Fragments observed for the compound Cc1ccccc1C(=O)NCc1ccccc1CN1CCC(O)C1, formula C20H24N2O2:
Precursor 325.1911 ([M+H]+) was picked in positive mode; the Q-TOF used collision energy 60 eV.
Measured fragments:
│ idx │ ProductMz │ I │ label │
│ 1 │ 65.0392 │ 3 │ C5H5+ │
│ 2 │ 91.0551 │ 100 │ C7H7+ │
│ 3 │ 105.0710 │ 7 │ C8H9+ │
│ 4 │ 119.0502 │ 33 │ C8H7O+ │
CCS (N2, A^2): 178.1
